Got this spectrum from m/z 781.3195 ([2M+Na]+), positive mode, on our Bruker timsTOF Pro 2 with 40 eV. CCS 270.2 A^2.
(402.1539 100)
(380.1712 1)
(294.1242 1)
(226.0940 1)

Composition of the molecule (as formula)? C20H21N5O3. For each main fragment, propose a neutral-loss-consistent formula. 402.1539 C20H21N5NaO3+. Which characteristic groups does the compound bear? methoxy; aniline nitrogen; urea; benzene ring. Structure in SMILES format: COc1ccccc1-c1nnc(CNc2ccccc2CN2CCNC2=O)o1.
